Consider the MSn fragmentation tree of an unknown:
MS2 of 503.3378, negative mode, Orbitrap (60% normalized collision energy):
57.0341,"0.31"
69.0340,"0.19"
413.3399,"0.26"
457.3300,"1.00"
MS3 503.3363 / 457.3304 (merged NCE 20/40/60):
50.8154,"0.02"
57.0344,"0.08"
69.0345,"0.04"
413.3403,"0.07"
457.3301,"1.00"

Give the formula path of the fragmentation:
C30H47O6-, minus CH2O2 gives C29H45O4-
Which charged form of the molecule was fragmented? [M+HCOO]-
Predicted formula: C29H46O4
Proposed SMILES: C12CCC3(C)C(CCC4C5C(C(C)=O)CCC5(C(=O)O)CCC43C)C1(C)CCC(O)C2(C)C
Can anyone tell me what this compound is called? Platanic acid
Has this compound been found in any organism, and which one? Melaleuca ericifolia, Melaleuca leucadendra
